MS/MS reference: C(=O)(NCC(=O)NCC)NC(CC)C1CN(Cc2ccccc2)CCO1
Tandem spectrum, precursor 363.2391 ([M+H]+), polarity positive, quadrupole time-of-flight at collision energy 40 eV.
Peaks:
High:
91.0549
Mid:
103.0872, 261.1605
Low:
218.1547
CCS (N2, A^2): 188.0
